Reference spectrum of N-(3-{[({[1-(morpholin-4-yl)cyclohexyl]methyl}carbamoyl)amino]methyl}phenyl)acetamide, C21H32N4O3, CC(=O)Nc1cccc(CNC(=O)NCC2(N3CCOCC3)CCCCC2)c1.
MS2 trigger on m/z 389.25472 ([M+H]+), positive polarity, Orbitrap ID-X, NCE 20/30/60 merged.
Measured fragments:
95.08520=56 C7H11+
112.11173=59 C7H14N+
148.07545=100 C9H10NO+
165.10208=38 C9H13N2O+
166.08621=43 C9H12NO2+
191.08134=42 C10H11N2O2+
302.18672=41 C17H24N3O2+
389.25491=40 C21H33N4O3+
